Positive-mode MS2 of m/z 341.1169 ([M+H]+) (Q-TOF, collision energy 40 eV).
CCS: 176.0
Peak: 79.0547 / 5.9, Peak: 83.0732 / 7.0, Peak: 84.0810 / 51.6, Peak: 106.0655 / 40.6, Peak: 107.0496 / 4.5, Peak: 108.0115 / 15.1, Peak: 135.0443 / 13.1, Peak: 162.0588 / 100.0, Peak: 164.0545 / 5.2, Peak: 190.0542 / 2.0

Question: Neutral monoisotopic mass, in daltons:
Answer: 340.1093
Question: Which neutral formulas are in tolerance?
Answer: C15H20N2O5S (+1.0 ppm), C10H21ClN6O3S (+3.5 ppm), C15H23ClF2O2S (+6.1 ppm), C14H23Cl2FN2O2 (-7.2 ppm), C24H14F2 (+9.6 ppm); 83 CHNOPSFCl formulas within 10 ppm
Question: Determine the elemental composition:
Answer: C15H20N2O5S
Question: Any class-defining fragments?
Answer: 84.0810 = tetrahydropyridinium (piperidine type)
Question: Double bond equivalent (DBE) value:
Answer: 7
Question: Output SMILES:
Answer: CS(=O)(=O)N1CCCC(C(=O)NC(C(=O)O)c2ccccc2)C1
